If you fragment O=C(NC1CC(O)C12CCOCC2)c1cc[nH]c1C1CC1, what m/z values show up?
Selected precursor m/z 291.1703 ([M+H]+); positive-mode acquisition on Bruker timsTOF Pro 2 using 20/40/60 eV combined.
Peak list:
[77.0392 10] (C6H5+);
[79.0549 16] (C6H7+);
[105.0581 2] (C7H7N+);
[106.0660 70] (C7H8N+);
[134.0609 100] (C8H8NO+);
[291.1706 7] (C16H23N2O3+)
